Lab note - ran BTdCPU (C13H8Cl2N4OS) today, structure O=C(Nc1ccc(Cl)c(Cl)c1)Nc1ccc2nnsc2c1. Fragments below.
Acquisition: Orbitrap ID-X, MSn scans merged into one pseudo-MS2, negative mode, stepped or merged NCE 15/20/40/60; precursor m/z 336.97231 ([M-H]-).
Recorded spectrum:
{56.98027, 6};{70.99596, 13};{76.01915, 4};{120.99912, 10};{122.00690, 100};{150.01299, 94} C6H4N3S-;{159.97258, 5} C6H4Cl2N-;{336.97116, 4} C13H7Cl2N4OS-
